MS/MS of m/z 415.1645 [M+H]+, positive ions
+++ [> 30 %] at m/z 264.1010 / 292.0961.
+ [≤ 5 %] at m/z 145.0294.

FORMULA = C25H22N2O4
FRAGMENTS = 292.0961 C18H14NO3+, 264.1010 C17H14NO2+
SMILES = COc1cccc(NC(=O)C(Cc2ccccc2)NC(=O)c2cc3ccccc3o2)c1
NAME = EiM08-08779
INSTRUMENT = Orbitrap ID-X
COLLISION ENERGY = 15% (normalized)
